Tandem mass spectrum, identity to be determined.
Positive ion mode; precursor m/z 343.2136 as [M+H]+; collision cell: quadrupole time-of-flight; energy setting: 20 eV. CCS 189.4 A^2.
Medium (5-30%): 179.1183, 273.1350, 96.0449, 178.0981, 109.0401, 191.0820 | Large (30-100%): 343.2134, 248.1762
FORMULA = C19H26N4O2
SMILES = CCC(CC)n1ncc(C(=O)N2CCC(Oc3cccnc3)C2)c1C
